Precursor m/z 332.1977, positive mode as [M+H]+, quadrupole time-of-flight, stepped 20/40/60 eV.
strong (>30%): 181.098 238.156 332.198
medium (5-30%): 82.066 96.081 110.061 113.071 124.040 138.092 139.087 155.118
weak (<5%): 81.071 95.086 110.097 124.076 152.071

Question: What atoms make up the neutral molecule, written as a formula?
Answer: C18H25N3O3
Question: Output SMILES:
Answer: C1NC(=O)CC12CCN(C(=O)NCC(C)Oc1ccccc1)CC2
